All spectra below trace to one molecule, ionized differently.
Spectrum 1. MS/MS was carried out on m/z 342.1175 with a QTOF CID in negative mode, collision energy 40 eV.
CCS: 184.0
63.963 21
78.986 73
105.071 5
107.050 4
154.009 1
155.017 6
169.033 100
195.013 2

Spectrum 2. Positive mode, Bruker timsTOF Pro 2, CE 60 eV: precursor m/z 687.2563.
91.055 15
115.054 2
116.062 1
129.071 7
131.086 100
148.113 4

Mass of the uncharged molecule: 343.1248 from 342.1175 as [M-H]-, 343.1245 from 687.2563 as [2M+H]+.
Based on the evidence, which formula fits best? C19H21NO3S
Which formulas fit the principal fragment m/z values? from the [2M+H]+ precursor, 148.113 C10H14N+; 131.086 C10H11+; 129.071 C10H9+; 91.055 C7H7+
Annotation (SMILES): Cc1cccc(S(=O)(=O)CC(=O)NC(c2ccccc2)C2CC2)c1
Common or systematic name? N-[cyclopropyl(phenyl)methyl]-2-(3-methylbenzenesulfonyl)acetamide
